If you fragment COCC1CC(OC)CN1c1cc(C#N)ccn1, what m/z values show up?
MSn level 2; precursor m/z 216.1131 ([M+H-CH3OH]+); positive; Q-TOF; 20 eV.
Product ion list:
strong (>30%): 216.1137 184.0876 144.0561
medium (5-30%): 175.0744 97.0648
weak (<5%): 156.0557
